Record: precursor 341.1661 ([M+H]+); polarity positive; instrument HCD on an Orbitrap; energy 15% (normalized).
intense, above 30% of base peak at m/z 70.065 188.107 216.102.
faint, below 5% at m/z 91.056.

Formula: C20H21FN2O2. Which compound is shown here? N-(5-fluoro-2-methylphenyl)-1-(2-phenylacetyl)pyrrolidine-2-carboxamide. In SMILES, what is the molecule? C1CCN(C(=O)Cc2ccccc2)C1C(=O)Nc1cc(F)ccc1C.
